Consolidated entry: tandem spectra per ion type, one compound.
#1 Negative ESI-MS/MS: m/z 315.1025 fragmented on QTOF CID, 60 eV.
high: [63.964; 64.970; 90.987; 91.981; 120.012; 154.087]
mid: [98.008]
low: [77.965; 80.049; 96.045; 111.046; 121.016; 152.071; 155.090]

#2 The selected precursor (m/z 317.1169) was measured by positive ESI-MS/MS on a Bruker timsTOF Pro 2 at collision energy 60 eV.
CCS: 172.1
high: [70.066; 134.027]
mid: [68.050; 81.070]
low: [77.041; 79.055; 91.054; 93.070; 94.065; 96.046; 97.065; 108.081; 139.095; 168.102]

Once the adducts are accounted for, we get 316.1098 from 315.1025 as [M-H]-; 316.1096 from 317.1169 as [M+H]+.
Question: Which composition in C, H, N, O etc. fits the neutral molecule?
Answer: C13H20N2O5S
Question: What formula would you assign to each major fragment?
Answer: from the [M+H]+ precursor, 134.027 C4H8NO2S+, 108.081 C7H10N+, 81.070 C6H9+, 70.066 C4H8N+, 68.050 C4H6N+
Question: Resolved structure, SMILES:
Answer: O=C(O)C1CN(C(=O)CN2CCCS2(=O)=O)CC1C1CC1
